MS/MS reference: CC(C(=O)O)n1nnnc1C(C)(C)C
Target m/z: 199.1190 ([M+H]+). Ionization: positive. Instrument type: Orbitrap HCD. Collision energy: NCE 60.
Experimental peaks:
41.038 [91], 43.018 [31], 44.049 [113], 45.033 [81], 55.018 [354], 57.070 [1000], 71.035 [193], 72.044 [103], 73.028 [251], 127.098 [81]
